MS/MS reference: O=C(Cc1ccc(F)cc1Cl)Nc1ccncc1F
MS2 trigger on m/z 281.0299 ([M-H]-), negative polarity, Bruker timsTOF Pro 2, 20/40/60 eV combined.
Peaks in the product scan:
143.007 999
261.023 304
245.054 261
281.030 231
225.047 214
111.036 81
168.987 59
CCS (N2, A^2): 159.0
